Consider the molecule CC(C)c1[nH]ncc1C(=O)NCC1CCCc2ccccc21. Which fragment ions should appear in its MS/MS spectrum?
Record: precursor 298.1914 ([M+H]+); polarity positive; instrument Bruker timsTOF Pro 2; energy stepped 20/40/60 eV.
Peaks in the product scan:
mz,intensity,formula
91.0551,11,C7H7+
105.0706,6,C8H9+
111.0924,3,C6H11N2+
115.0549,7,C9H7+
117.0707,17,C9H9+
128.0628,4,C10H8+
129.0703,4,C10H9+
130.0784,7,C10H10+
137.0717,36,C7H9N2O+
143.0861,3,C11H11+
145.1017,27,C11H13+
298.1928,100,C18H24N3O+
